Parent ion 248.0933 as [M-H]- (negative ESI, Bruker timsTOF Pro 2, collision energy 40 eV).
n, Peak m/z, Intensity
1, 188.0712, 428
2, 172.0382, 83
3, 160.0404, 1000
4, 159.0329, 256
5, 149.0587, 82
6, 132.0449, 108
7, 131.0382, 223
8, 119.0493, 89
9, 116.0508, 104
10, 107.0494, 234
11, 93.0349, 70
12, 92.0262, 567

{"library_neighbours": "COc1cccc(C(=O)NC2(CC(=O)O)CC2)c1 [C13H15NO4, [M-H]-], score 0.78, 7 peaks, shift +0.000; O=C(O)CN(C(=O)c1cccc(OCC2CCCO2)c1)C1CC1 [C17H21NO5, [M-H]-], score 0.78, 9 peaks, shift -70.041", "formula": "C13H15NO4", "rdbe": "7", "smiles": "COc1cccc(C(=O)N(CC(=O)O)C2CC2)c1", "name": "2-[N-cyclopropyl-1-(3-methoxyphenyl)formamido]acetic acid"}
